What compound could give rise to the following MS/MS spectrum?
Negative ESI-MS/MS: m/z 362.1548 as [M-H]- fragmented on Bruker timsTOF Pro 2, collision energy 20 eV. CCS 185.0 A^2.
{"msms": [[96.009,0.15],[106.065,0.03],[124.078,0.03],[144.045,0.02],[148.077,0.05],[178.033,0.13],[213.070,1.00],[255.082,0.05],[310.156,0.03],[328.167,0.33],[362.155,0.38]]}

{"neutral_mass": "363.1617", "fragments": "255.082 C11H15N2O3S-; 213.070 C9H13N2O2S-; 178.033 C9H8NOS-; 148.077 C9H10NO-; 124.078 C7H10NO-; 106.065 C7H8N-", "formula": "C18H25N3O3S", "groups": "amide; thioether; benzene ring", "smiles": "C1CCC(NC(=O)CSCC(=O)Nc2ccc(C)cc2)CC1C(N)=O"}
